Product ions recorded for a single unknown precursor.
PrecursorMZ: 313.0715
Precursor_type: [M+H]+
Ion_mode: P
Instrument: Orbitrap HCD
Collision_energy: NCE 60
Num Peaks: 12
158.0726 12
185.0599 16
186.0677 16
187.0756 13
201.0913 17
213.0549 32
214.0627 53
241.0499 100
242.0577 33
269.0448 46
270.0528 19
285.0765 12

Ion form [M+H]+; neutral M computed as 313.0715 - 1.0073 = 312.0642.
Tolerance 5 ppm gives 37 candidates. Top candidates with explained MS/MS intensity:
C8H14FN4O6P +2.3 ppm, 100%
C17H12O6 +2.7 ppm, 100%
C15H14F2O3S +3.4 ppm, 100%
Tied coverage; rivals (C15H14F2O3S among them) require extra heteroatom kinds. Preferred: C17H12O6, +2.7 ppm, RDBE 12.
Fragment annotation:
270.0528 C15H10O5+, loss of C2H3O
269.0448 C15H9O5+, loss of C2H4O
242.0577 C14H10O4+, loss of C3H3O2
241.0499 C14H9O4+, loss of C3H4O2
214.0627 C13H10O3+, loss of C4H3O3
213.0549 C13H9O3+, loss of C4H4O3
201.0913 C13H13O2+, loss of C4O4
Reported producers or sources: Homo sapiens
Which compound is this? AFLATOXIN B1, C17H12O6, SMILES COc1cc2c(c3oc(=O)c4c(c13)CCC4=O)C1C=COC1O2.
